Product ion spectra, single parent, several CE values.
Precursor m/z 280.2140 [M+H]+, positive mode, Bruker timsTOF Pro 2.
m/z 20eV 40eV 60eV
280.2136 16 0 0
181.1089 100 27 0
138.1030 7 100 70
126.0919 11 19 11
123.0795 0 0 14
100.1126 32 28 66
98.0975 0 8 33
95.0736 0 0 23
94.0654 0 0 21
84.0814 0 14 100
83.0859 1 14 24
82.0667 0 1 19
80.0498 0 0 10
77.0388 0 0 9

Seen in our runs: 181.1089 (C8H13N4O+) tops the low-energy scan, 84.0814 (C5H10N+) tops the high-energy scan.
Major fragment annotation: 181.1089 C8H13N4O+; 138.1030 C7H12N3+; 126.0919 C7H12NO+; 100.1126 C6H14N+; 98.0975 C6H12N+; 95.0736 C6H9N+; 94.0654 C6H8N+; 84.0814 C5H10N+. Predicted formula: C14H25N5O. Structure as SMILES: CC1CCCN(C(=O)NCc2n[nH]c(C(C)(C)C)n2)C1.
